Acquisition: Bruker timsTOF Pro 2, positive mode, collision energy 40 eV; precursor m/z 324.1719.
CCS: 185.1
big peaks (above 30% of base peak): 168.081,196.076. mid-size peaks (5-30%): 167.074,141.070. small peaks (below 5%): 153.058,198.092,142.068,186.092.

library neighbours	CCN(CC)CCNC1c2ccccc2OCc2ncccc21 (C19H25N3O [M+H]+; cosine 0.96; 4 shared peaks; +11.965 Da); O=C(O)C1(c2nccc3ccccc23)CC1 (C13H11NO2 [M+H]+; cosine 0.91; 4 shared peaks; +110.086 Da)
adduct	[M+H]+
candidate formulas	C19H21N3O2 (+3.9 ppm), C9H19F2N9O2 (+5.1 ppm), C12H18FN9O (+8.6 ppm); 26 CHNOPSFCl formulas within 10 ppm
formula	C19H21N3O2
groups	amide, benzene ring, pyridine, pyrrolidine
smiles	CNC(=O)C1CCCN1C(=O)c1cncc(-c2ccc(C)cc2)c1
name	N-methyl-1-[5-(4-methylphenyl)pyridine-3-carbonyl]pyrrolidine-2-carboxamide
